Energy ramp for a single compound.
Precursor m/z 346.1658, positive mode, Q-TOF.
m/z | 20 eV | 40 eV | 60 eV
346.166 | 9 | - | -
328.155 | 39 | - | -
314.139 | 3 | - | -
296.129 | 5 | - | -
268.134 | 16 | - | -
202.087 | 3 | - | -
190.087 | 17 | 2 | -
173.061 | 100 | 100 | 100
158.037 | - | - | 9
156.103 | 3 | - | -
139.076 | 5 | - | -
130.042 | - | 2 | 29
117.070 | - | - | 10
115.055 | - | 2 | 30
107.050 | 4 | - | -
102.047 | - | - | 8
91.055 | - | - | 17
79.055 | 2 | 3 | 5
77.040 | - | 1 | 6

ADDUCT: [M+H]+
FRAGMENTS: 328.155 C19H22NO4+; 268.134 C17H18NO2+; 190.087 C11H12NO2+; 173.061 C11H9O2+; 130.042 C9H6O+; 115.055 C9H7+; 91.055 C7H7+
FORMULA: C19H23NO5
SMILES: CCc1ccc2occ(C(=O)NCC3CC(C(=O)OC)CC3O)c2c1
